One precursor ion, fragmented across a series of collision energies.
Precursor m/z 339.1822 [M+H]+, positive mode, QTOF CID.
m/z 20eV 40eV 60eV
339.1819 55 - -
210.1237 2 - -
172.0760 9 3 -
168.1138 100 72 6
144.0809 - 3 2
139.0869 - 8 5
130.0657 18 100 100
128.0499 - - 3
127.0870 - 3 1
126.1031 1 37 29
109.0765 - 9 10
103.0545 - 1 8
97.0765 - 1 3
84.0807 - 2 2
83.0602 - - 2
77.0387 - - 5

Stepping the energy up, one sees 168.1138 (C8H14N3O+) lose its lead to 130.0657 (C9H8N+).
fragments: 168.1138 C8H14N3O+, 130.0657 C9H8N+, 126.1031 C6H12N3+
formula: C19H22N4O2
smiles: Cc1nc(C2CCCN(C(=O)CCc3c[nH]c4ccccc34)C2)no1
name: 3-(1H-indol-3-yl)-1-[3-(5-methyl-1,2,4-oxadiazol-3-yl)piperidin-1-yl]propan-1-one
